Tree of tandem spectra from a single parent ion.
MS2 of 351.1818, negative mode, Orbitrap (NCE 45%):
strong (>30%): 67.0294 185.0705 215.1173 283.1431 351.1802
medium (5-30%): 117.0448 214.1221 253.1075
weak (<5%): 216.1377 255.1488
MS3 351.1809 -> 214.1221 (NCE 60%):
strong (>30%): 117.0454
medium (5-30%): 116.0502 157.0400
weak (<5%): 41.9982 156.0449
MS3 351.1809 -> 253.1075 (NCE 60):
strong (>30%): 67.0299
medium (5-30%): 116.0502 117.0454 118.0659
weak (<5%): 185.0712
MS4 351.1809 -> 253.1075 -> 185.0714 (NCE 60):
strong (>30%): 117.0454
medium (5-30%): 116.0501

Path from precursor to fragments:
C20H23N4O2- -(C6H10O)-> C14H13N4O- -(C3H4N2)-> C11H9N2O-
Question: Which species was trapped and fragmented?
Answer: [M-H]-
Question: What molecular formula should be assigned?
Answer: C20H24N4O2
Question: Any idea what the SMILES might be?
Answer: Cc1oc(-c2ccc(NC(=O)CC(C)(C)C)cc2)nc1Cn1cccn1
Question: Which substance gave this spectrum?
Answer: 3,3-DIMETHYL-N-(4-{5-METHYL-4-[(1H-PYRAZOL-1-YL)METHYL]-1,3-OXAZOL-2-YL}PHENYL)BUTANAMIDE
